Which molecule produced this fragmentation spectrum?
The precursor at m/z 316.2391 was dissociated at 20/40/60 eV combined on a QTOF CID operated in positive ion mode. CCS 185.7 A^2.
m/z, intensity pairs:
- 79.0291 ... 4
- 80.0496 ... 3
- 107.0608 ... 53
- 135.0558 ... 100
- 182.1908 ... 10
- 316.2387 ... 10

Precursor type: [M+H]+
Neutral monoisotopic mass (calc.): 315.2311
Annotate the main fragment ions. 182.1908 C12H24N+, 135.0558 C7H7N2O+, 107.0608 C6H7N2+, 79.0291 C4H3N2+
Peak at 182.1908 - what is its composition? C12H24N+
Which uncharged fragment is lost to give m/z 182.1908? C7H6N2O
Proposed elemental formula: C19H29N3O
IHD? 7
Any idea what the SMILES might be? O=C(CCc1cnccn1)N1CCCC1CCC1CCCCC1
